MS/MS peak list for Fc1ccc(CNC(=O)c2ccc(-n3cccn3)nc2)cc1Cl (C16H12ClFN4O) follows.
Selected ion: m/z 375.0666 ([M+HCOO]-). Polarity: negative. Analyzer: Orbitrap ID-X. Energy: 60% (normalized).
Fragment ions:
41.998 (2, CNO-), 44.998 (10), 67.030 (100, C3H3N2-), 94.029 (2), 117.045 (8, C7H5N2-), 128.014 (3, C8H2NO-), 128.991 (4, C6H3ClF-), 138.035 (4), 144.056 (33, C8H6N3-), 148.020 (2, C8H3FNO-)
